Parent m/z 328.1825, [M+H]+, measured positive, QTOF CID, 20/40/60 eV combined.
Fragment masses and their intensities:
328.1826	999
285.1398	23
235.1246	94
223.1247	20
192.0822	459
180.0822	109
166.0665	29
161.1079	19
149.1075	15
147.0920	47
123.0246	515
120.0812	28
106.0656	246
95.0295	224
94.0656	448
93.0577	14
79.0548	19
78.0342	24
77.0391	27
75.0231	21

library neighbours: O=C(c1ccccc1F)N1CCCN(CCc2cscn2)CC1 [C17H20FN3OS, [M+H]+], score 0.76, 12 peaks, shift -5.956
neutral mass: 327.1747
candidate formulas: C21H26ClN (-0.5 ppm), C19H22FN3O (+1.6 ppm), C9H20F3N9O (+2.9 ppm), C11H29N5O2S2 (-3.2 ppm); 29 CHNOPSFCl formulas within 10 ppm
formula: C19H22FN3O
fragments: 235.1246 C13H16FN2O+; 192.0822 C11H11FNO+; 180.0822 C10H11FNO+; 147.0920 C9H11N2+; 123.0246 C7H4FO+; 106.0656 C7H8N+; 95.0295 C6H4F+; 94.0656 C6H8N+
diagnostic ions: 77.0391 = phenyl
smiles: Cc1cnccc1CN1CCCN(C(=O)c2cccc(F)c2)CC1
